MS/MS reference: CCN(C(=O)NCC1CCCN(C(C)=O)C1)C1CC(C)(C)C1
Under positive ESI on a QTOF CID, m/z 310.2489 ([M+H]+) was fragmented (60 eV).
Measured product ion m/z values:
{[69.0700 0.04] C5H9+; [70.0646 0.06] C4H8N+; [79.0537 0.04] C6H7+; [81.0698 0.05] C6H9+; [83.0854 0.11] C6H11+; [96.0812 0.51] C6H10N+; [98.0970 0.61] C6H12N+; [128.1430 0.02] C8H18N+; [141.1030 1.00] C7H13N2O+; [183.1131 0.02] C9H15N2O2+}
CCS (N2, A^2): 180.8
